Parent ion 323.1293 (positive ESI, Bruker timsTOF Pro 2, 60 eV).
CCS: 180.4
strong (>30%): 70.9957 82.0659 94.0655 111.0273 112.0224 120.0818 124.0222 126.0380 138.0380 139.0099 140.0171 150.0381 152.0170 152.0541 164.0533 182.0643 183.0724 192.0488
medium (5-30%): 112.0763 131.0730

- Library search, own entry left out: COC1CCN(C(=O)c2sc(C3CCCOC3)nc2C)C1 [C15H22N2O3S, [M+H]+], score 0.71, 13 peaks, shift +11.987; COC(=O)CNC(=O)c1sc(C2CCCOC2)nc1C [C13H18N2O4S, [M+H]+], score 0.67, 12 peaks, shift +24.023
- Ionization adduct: [M+H]+
- Neutral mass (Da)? 322.1212
- What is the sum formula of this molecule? C13H18N6O2S
- Determine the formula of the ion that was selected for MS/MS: C13H19N6O2S+
- SMILES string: Cc1nc(C2CCCOC2)sc1C(=O)NCc1nnnn1C
- Which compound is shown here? 4-methyl-N-[(1-methyl-1H-1,2,3,4-tetrazol-5-yl)methyl]-2-(oxan-3-yl)-1,3-thiazole-5-carboxamide
